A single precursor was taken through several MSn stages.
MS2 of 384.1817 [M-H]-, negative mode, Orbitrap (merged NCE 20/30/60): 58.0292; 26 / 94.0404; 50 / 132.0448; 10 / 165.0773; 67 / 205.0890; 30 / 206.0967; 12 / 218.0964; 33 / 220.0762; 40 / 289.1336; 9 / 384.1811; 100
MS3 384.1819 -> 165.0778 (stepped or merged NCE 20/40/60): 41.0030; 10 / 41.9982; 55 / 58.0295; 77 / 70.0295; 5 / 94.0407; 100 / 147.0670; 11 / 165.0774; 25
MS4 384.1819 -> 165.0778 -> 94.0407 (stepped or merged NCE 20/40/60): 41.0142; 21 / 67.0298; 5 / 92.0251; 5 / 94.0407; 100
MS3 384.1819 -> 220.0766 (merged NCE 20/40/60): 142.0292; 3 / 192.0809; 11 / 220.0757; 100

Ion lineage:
C23H22N5O- -(C16H13N)-> C7H9N4O- -(C3H5NO)-> C4H4N3-
Formula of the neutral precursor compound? C23H23N5O
Candidate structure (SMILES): O=C(CCNc1ncccn1)NCC(c1ccccc1)c1c[nH]c2ccccc12
